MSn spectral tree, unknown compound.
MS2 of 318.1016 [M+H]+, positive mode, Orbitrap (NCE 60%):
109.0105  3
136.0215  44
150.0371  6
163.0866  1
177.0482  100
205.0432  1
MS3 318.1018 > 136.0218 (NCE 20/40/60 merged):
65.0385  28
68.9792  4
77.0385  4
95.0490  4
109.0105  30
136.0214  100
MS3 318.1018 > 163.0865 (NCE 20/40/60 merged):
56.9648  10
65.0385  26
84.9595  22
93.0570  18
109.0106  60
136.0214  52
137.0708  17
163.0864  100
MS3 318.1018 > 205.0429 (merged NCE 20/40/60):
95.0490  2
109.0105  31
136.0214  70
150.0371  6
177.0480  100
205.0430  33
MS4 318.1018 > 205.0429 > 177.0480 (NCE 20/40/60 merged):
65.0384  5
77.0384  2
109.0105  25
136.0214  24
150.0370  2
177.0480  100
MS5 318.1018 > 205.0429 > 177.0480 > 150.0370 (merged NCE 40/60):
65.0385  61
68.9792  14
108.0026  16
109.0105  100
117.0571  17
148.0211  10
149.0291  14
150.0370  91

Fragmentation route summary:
C14H16N5O2S+ -(C7H10N4O2)-> C7H6NS+
C14H16N5O2S+ -(C4H7N3O)-> C10H9N2OS+ -(CO)-> C9H9N2S+ -(CHN)-> C8H8NS+
FORMULA	C14H15N5O2S
SMILES	c1(C)noc(CNC(=O)CN(C)c2nc3ccccc3s2)n1
